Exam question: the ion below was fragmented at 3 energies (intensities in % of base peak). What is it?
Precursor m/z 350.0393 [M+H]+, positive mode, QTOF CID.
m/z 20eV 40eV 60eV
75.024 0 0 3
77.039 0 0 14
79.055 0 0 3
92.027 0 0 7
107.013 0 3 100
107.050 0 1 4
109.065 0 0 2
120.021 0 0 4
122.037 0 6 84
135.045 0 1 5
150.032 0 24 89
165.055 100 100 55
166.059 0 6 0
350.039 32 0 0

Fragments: 165.055 C9H9O3+, 122.037 C7H6O2+, 77.039 C6H5+
Formula: C16H16BrNO3
Smiles: COc1cccc(OC)c1C(=O)Nc1ccc(Br)cc1C
